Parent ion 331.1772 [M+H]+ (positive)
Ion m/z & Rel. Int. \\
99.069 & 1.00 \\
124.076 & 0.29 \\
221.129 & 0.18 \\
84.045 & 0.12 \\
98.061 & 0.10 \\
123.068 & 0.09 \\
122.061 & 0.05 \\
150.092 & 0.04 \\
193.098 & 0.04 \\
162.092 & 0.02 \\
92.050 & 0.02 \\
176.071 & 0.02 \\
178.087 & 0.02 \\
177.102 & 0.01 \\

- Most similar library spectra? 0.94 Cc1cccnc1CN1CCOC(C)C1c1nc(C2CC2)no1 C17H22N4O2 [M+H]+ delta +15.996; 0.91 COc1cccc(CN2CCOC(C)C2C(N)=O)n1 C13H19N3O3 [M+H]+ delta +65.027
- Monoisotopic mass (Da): 330.1692
- What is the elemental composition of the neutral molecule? C17H22N4O3
- Key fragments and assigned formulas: 221.129 C12H17N2O2+, 124.076 C7H10NO+, 122.061 C7H8NO+, 98.061 C5H8NO+, 84.045 C4H6NO+
- Inferred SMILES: COc1cccc(CN2CCOC(C)C2c2nc(C3CC3)no2)n1
- Instrument: Bruker timsTOF Pro 2
- Collision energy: 40 eV
- CCS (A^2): 174.3
